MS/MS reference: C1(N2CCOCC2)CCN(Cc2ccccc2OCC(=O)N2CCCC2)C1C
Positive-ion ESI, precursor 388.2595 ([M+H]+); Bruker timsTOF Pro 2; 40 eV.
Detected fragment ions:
70.066 <6>(C4H8N+)  82.066 <4>(C5H8N+)  84.081 <14>(C5H10N+)  91.055 <14>(C7H7+)  93.071 <4>(C7H9+)  112.076 <22>(C6H10NO+)  121.065 <95>(C8H9O+)  190.123 <100>(C12H16NO+)  218.118 <59>(C13H16NO2+)  247.144 <3>(C14H19N2O2+)
301.192 <12>(C18H25N2O2+)  388.261 <15>(C22H34N3O3+)
